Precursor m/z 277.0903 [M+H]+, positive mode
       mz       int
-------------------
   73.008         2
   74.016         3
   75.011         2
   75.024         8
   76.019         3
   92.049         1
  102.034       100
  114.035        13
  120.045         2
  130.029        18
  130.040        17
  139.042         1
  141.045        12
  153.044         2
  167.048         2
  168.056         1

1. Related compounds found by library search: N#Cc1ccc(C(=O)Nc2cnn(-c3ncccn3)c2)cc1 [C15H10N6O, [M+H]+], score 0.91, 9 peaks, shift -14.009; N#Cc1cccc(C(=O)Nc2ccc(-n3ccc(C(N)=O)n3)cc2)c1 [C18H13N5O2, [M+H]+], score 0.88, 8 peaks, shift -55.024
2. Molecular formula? C13H10F2N4O
3. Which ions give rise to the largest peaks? 130.029 C8H4NO+; 102.034 C7H4N+
4. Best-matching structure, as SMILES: Cn1ncc(NC(=O)c2ccc(C#N)cc2)c1C(F)F
5. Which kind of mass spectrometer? Bruker timsTOF Pro 2
6. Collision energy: 60 eV
